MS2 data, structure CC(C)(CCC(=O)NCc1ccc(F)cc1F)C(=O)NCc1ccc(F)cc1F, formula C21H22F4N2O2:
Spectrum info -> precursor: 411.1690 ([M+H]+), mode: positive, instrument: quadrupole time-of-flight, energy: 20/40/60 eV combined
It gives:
127.036 100 C7H5F2+
240.120 15
268.115 35 C14H16F2NO2+
411.168 4 C21H23F4N2O2+
CCS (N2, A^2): 200.2
